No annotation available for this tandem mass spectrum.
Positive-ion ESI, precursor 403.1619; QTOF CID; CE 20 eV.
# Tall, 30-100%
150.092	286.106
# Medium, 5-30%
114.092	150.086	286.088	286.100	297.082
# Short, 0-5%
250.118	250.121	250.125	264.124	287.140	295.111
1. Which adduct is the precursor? [M+H]+
2. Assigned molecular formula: C22H21F3N2O2
3. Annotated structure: c1cc(OC)ccc1C(CNC(=O)C1CC1C(F)(F)F)c1c[nH]c2ccccc12
